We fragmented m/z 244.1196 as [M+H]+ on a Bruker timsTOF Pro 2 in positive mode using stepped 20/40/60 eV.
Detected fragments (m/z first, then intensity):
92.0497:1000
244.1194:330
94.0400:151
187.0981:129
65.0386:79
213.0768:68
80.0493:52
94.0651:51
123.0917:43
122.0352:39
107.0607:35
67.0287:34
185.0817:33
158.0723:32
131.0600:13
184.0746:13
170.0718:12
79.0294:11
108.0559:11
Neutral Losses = CH5N (methylamine) to 213.0768
Formula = C12H13N5O
Smiles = CN(Cc1cccnc1)C(=O)c1nccnc1N
